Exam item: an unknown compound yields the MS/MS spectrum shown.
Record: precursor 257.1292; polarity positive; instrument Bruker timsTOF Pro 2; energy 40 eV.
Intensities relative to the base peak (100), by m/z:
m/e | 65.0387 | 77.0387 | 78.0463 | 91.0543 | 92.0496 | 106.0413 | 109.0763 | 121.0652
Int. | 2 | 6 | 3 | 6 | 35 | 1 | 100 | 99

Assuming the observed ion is [M+H]+, M is 257.1292 - 1.0073 = 256.1219 Da.
Elemental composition C15H16N2O2 (+2.9 ppm, RDBE 9), picked from 18 formulas within 10 ppm.
Fragment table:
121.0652 C8H9O+, loss of C7H8N2O; methoxybenzyl
109.0763 C6H9N2+, loss of C9H8O2
92.0496 C6H6N+, loss of C9H11NO2
91.0543 C7H7+, loss of C8H10N2O2; benzyl/tropylium
78.0463 C6H6+, loss of C9H11N2O2
77.0387 C6H5+, loss of C9H12N2O2; phenyl
It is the C15H16N2O2 compound drawn as COc1ccc(CC(=O)Nc2cc(C)ccn2)cc1.
